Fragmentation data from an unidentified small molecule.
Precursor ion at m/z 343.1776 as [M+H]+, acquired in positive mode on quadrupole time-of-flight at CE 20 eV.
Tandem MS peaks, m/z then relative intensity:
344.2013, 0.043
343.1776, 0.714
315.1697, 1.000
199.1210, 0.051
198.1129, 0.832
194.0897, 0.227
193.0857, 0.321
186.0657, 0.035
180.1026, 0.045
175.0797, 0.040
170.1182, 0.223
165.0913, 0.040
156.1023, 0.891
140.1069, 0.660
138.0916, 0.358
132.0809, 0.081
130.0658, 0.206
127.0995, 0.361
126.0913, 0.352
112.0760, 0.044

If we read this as [M+H]+, the neutral should be 343.1776 - 1.0073 = 342.1703 Da.
For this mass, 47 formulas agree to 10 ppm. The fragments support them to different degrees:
C15H23FN4O4 0.0 ppm, 99%
C11H22N10OS +1.3 ppm, 99%
C18H22N4O3 +3.3 ppm, 99%
C12H23N8O2P +6.3 ppm, 99%
Tie-break: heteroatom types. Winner C18H22N4O3 (+3.3 ppm, RDBE 10); runner-up C15H23FN4O4 needs more element kinds.
The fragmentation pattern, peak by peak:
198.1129 C10H16NO3+, loss of C8H7N3
180.1026 C10H14NO2+, loss of C8H9N3O
170.1182 C9H16NO2+, loss of C9H7N3O
156.1023 C8H14NO2+, loss of C10H9N3O
140.1069 C8H14NO+, loss of C10H9N3O2
138.0916 C8H12NO+, loss of C10H11N3O2
132.0809 C9H10N+, loss of C9H13N3O3
126.0913 C7H12NO+, loss of C11H11N3O2
112.0760 C6H10NO+, loss of C12H13N3O2
Q: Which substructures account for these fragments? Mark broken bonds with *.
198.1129 *CC(=O)N1CCCCC1CCC(=O)O
180.1026 *CC(=O)N1CCCCC1CCC(*)=O
170.1182 *C(=O)CCC1CCCCN1C(*)=O
156.1023 *N1CCCCC1CCC(=O)O
Match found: C18H22N4O3 / O=C(O)CCC1CCCCN1C(=O)Cn1cc(-c2ccccc2)nn1
